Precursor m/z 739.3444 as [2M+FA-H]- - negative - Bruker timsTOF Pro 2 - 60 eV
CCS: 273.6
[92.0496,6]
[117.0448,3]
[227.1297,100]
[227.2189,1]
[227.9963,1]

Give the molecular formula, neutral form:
C20H21N5O
Peak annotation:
227.1297 C13H15N4-; 92.0496 C6H6N-
Which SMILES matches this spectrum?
N(C(=O)Nc1ccccc1)c1ccc(-c2nnc3n2CCCCC3)cc1
